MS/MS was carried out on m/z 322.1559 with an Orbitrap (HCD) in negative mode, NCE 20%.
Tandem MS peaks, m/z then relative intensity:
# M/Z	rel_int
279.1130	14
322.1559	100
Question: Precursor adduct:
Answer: [M-H]-
Question: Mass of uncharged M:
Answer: 323.1634
Question: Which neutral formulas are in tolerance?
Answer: C11H22F5N3O2 (-0.1 ppm), C9H19F2N9O2 (+0.6 ppm), C19H21N3O2 (-0.6 ppm), C16H25ClF3N (+1.3 ppm), C14H24F3N3S (-3.5 ppm); 14 CHNOPSFCl formulas within 5 ppm
Question: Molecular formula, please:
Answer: C19H21N3O2
Question: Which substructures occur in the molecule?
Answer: amide, lactam, secondary amine, benzene ring
Question: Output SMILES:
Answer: N(C)CCc1ccccc1C(=O)Nc1ccc2c(c1)CCC(=O)N2
